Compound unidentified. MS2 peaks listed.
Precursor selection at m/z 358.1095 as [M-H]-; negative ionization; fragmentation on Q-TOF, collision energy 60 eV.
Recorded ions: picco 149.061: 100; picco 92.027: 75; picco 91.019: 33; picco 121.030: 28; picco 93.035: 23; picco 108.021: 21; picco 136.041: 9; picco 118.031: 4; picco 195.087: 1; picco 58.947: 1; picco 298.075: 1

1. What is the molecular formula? C19H18FNO5
2. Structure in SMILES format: O=C(NCC(C(=O)O)c1ccc(F)cc1)c1cccc2c1OCCCO2
